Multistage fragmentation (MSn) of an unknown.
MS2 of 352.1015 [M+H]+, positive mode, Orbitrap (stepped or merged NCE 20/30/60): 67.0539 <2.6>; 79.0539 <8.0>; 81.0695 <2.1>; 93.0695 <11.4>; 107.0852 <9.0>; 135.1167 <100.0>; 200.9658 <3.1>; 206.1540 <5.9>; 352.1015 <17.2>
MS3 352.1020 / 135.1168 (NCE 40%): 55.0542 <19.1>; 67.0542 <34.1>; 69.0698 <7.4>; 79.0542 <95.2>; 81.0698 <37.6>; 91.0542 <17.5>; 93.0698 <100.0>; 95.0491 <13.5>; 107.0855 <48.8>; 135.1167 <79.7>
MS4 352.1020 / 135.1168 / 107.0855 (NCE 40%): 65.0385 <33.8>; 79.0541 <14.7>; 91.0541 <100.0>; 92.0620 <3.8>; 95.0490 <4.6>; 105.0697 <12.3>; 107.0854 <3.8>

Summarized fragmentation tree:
C16H23BrN3O+, minus C6H8BrN3O gives C10H15+, minus C2H4 gives C8H11+
{"formula": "C16H22BrN3O", "smiles": "O=C(CCn1cc(Br)cn1)NC12CC3CC(CC(C3)C1)C2"}
